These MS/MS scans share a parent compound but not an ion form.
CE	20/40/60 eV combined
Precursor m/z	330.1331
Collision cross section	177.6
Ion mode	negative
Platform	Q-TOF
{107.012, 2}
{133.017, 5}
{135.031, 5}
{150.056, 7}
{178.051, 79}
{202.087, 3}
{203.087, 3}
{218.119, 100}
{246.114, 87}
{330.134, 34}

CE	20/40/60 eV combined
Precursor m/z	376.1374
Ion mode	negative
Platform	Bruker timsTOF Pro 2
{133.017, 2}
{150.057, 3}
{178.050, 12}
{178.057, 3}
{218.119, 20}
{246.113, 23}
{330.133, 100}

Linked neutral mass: 331.1404 from 330.1331 as [M-H]-; 331.1392 from 376.1374 as [M+HCOO]-
Formula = C16H20F3NO3
Fragments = from the [M-H]- precursor, 246.114 C14H16NO3-, 202.087 C12H12NO2-, 178.051 C9H8NO3-, 150.056 C8H8NO2-
Smiles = COc1ccc(CNC(=O)CC(F)(F)F)cc1OC1CCCC1
